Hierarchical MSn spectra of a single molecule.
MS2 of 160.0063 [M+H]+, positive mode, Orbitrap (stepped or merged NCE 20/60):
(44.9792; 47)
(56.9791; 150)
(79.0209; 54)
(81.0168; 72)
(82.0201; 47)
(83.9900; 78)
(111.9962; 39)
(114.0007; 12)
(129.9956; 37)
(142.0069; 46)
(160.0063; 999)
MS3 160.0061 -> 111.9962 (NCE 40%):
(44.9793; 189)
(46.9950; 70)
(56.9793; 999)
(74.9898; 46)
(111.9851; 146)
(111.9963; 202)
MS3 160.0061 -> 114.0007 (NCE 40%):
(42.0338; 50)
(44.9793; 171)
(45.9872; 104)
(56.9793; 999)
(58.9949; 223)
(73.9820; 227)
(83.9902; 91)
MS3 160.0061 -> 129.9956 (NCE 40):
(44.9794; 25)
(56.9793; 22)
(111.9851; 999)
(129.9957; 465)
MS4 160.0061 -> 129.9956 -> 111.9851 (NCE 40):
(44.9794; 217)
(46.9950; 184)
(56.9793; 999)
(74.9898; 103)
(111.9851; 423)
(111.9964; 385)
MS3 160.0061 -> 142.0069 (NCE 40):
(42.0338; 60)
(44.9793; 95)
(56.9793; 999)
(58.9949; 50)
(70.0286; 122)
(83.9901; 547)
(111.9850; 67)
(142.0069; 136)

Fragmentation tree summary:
C5H6NO3S+ -(CH2O2)-> C4H4NOS+
C5H6NO3S+ -(CH2O)-> C4H4NO2S+ -(H2O)-> C4H2NOS+
Top-ranked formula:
C5H5NO3S
Any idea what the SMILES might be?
O=C(O)c1csc(CO)n1
